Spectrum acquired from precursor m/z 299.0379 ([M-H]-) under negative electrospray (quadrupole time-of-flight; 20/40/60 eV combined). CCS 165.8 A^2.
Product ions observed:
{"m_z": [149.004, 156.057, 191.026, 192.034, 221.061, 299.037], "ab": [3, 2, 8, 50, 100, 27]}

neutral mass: 300.0448
formula: C11H13ClN4O2S
precursor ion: C11H12ClN4O2S-
smiles: CS(=O)(=O)NCCc1nc(-c2ccc(Cl)cc2)n[nH]1
